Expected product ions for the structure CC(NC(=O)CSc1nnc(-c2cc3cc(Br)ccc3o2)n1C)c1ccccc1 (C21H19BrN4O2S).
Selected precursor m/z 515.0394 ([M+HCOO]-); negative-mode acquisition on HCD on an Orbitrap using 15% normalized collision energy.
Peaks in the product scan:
Tall [> 30 %] at m/z 44.9976 192.0473 307.9478 469.0314.
Medium [5–30 %] at m/z 61.9876 291.9708 321.9633.
Short [≤ 5 %] at m/z 101.0169.
